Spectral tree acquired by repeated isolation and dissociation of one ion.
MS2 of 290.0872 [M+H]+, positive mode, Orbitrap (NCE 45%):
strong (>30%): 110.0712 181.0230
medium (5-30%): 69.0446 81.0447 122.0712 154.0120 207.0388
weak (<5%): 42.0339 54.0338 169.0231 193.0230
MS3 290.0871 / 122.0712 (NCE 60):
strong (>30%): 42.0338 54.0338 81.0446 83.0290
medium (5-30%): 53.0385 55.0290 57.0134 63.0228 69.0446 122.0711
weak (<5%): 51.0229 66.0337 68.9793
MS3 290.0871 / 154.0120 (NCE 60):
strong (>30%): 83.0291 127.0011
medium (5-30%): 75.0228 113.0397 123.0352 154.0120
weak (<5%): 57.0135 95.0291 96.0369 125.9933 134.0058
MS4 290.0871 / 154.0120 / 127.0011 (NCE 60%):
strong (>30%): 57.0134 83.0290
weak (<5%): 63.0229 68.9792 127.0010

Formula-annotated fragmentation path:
C13H13FN5S+, minus C7H5FN2S gives C6H8N3+
C13H13FN5S+, minus C6H8N4 gives C7H5FNS+, minus CHN gives C6H4FS+
So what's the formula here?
C13H12FN5S
Putative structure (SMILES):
c1(C2CN(c3nc4cccc(F)c4s3)C2)n[nH]c(C)n1
